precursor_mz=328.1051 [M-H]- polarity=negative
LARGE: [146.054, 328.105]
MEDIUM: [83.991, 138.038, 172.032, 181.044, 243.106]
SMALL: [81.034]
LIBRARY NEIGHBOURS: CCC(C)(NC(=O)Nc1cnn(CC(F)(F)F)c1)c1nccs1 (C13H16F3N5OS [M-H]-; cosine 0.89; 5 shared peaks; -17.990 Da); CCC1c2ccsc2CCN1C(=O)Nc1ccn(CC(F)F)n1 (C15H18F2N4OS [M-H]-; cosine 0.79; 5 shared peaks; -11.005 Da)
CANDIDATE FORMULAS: C13H17F2N5OS (+0.6 ppm), C12H22ClF2N3OS (-5.0 ppm), C13H14F3N5O2 (+7.3 ppm), C18H17ClFN3 (+8.7 ppm), C8H15ClF3N9 (+9.9 ppm); 53 CHNOPSFCl formulas within 10 ppm
FORMULA: C13H17F2N5OS
FRAGMENTS: 243.106 C10H13F2N4O-, 181.044 C8H9N2OS-, 146.054 C5H6F2N3-, 138.038 C7H8NS-, 83.991 C3H2NS-
GROUPS: urea, pyrazole, thiazole
SMILES: CCC(C)(NC(=O)Nc1cnn(CC(F)F)c1)c1nccs1
INSTRUMENT: Bruker timsTOF Pro 2
COLLISION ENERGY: 20 eV
CCS: 177.7
